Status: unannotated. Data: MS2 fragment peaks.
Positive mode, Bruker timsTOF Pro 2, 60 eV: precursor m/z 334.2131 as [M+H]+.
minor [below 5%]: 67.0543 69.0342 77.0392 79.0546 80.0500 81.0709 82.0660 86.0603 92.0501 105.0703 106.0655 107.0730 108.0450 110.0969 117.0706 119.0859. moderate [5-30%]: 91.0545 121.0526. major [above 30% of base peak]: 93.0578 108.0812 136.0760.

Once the [M+H]+ adduct is accounted for, M = 334.2131 - 1.0073 = 333.2058 Da.
Mass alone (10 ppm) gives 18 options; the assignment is C18H27N3O3, error +1.7 ppm, RDBE 7.
Peak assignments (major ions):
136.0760 C8H10NO+, loss of C10H18N2O2
121.0526 C7H7NO+, loss of C11H21N2O2
108.0812 C7H10N+, loss of C11H18N2O3
108.0450 C6H6NO+, loss of C12H22N2O2
93.0578 C6H7N+, loss of C12H21N2O3
92.0501 C6H6N+, loss of C12H22N2O3
91.0545 C7H7+, loss of C11H21N3O3
79.0546 C6H7+, loss of C12H21N3O3
77.0392 C6H5+, loss of C12H23N3O3
Solution: (2R,5S)-5-[1-(2-ethyl-1-methyl-1H-pyrrole-3-carbonyl)piperidin-4-yl]oxolane-2-carboxamide (C18H27N3O3), SMILES CCc1c(C(=O)N2CCC(C3CCC(C(N)=O)O3)CC2)ccn1C.
